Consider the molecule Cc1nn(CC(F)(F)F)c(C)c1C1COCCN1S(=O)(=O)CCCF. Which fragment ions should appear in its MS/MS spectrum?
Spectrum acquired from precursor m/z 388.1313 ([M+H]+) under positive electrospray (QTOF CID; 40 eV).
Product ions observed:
84.044 100 C4H6NO+
150.053 19
179.079 10 C7H10F3N2+
180.114 66 C9H14N3O+
204.076 23
205.087 34
206.090 26 C8H11F3N3+
210.060 20 C7H13FNO3S+
218.091 11
232.105 10 C10H13F3N3+
248.100 32 C10H13F3N3O+
388.132 25 C14H22F4N3O3S+
